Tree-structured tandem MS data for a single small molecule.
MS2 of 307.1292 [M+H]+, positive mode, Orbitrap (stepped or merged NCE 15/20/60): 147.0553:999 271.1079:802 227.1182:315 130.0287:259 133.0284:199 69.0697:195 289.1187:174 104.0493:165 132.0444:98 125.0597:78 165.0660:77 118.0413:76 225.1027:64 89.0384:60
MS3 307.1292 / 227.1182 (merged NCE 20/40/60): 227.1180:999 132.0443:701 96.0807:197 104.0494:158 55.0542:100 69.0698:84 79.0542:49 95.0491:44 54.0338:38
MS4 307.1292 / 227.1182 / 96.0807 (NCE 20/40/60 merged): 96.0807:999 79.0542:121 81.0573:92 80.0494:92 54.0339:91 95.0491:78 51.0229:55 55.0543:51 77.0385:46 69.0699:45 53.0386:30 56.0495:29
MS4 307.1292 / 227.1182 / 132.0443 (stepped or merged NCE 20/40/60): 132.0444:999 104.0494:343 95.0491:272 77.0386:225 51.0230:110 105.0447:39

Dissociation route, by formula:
C15H19N2O5+, minus CH4O4 gives C14H15N2O+, minus C8H5NO gives C6H10N+
C15H19N2O5+, minus CH4O4 gives C14H15N2O+, minus C6H9N gives C8H6NO+
formula	C15H18N2O5
name	IDE1
smiles	O=C(O)CCCCCC(=O)NN=Cc1ccccc1C(=O)O
